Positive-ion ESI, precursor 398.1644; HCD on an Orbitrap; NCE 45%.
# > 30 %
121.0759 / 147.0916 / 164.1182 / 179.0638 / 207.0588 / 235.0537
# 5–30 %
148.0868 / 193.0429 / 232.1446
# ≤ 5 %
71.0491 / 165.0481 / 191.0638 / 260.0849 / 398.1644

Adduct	[M+H]+
Neutral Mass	397.1572
Precursor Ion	C20H24N5O2S+
Fragments	235.0537 C11H11N2O2S+, 207.0588 C10H11N2OS+, 179.0638 C9H11N2S+
Formula	C20H23N5O2S
Rdbe	12
Groups	amide; lactam; thioether; pyridine; piperazine
Smiles	O=C(CCCN1C(=O)CSc2ncccc21)N1CCN(c2ccccn2)CC1
Name	1-{4-OXO-4-[4-(PYRIDIN-2-YL)PIPERAZIN-1-YL]BUTYL}-1H,2H,3H-PYRIDO[2,3-B][1,4]THIAZIN-2-ONE
